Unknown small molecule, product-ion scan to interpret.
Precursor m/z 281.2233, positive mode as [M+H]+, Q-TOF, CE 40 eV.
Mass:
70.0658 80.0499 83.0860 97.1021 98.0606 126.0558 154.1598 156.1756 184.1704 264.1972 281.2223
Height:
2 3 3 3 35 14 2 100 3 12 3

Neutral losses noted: H3N (ammonia) to 264.1972. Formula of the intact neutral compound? C16H28N2O2. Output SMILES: CCC1(CC)CCCN(C(=O)C2CCNC(=O)C2)CC1. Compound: 4-(4,4-diethylazepane-1-carbonyl)piperidin-2-one.
